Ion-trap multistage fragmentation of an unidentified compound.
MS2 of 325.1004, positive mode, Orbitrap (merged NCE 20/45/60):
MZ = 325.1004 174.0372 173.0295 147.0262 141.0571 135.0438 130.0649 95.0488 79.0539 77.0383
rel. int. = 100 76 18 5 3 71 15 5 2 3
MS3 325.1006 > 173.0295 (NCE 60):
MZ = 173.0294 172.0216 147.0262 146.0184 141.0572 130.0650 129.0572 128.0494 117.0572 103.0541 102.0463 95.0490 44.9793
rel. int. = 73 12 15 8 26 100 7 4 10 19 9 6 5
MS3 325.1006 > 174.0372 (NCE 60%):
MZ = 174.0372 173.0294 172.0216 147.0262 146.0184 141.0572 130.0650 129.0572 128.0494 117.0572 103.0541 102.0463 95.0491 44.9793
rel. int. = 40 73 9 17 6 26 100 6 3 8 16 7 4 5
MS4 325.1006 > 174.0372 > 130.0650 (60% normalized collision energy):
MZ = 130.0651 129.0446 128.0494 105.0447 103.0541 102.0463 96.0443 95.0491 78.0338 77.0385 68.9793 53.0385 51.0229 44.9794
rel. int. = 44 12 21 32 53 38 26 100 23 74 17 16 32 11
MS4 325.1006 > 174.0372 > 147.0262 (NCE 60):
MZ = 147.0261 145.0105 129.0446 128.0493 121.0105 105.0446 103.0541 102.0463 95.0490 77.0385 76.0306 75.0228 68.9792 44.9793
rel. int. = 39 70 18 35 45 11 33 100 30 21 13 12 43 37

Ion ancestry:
C18H17N2O2S+ -(C8H10NO2)-> C10H7NS+
C18H17N2O2S+ -(C8H9NO2)-> C10H8NS+ -(CS)-> C9H8N+
C18H17N2O2S+ -(C8H9NO2)-> C10H8NS+ -(CHN)-> C9H7S+
Q: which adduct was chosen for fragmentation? [M+H]+. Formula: C18H16N2O2S. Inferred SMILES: COc1ccccc1C(=O)NCc1cccnc1-c1cccs1.
